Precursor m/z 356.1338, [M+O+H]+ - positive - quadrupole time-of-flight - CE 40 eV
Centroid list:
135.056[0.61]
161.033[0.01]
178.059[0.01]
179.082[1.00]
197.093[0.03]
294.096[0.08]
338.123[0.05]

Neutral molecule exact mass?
339.1331
Formula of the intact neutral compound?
C17H17N5O3
Unsaturation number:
12
Substructure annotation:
amide, pyridine, pyrrolidine, pyrazole
Q: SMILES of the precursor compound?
Cn1ncc2c(O)c(C(=O)N3CCC(Oc4ccccn4)C3)cnc21
